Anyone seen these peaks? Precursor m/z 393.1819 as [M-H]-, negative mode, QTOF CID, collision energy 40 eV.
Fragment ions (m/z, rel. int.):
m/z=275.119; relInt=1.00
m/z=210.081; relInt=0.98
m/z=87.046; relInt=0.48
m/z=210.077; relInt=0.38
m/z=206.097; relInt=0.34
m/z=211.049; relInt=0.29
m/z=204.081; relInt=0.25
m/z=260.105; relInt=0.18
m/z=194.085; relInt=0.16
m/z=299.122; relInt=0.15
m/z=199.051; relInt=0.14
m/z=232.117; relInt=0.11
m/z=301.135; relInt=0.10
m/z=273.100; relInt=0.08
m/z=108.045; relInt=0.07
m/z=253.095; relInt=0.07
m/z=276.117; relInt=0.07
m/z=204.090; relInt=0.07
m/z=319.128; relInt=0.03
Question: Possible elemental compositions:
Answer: C23H26N2O4 (-0.2 ppm), C17H27N6O3P (+2.4 ppm), C15H31ClN6O2S (-6.6 ppm); 89 CHNOPSFCl formulas within 10 ppm
Question: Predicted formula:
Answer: C23H26N2O4
Question: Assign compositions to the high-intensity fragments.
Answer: 301.135 C20H17N2O-, 275.119 C18H15N2O-, 210.081 C13H10N2O-, 206.097 C15H12N-, 204.081 C15H10N-, 199.051 C11H7N2O2-, 108.045 C6H6NO-, 87.046 C4H7O2-
Question: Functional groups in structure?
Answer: amide, alcohol, methoxy, benzene ring, indole
Question: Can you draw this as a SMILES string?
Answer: COCC1(O)CCOCC1NC(=O)c1cn(Cc2ccccc2)c2ccccc12
Question: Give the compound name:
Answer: 1-benzyl-N-[4-hydroxy-4-(methoxymethyl)oxan-3-yl]-1H-indole-3-carboxamide
